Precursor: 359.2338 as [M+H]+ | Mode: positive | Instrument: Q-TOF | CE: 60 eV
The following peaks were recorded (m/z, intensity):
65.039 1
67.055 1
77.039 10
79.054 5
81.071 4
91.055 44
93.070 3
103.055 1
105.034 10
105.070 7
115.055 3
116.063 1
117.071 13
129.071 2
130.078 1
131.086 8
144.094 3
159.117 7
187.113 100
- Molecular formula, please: C21H30N2O3
- What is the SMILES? NC(=O)CC(NC(=O)c1ccc(C2CCCCC2)cc1)C1CCOCC1
